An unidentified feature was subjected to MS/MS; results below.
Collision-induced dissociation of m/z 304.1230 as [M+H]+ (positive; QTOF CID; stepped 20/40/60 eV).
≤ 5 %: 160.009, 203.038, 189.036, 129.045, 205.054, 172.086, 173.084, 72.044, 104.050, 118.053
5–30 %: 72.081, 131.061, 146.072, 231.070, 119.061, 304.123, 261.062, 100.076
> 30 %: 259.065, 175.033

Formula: C14H17N5OS
Smiles: n1(C)c2ccccc2n2c(SC(C)C(=O)N(C)C)nnc12
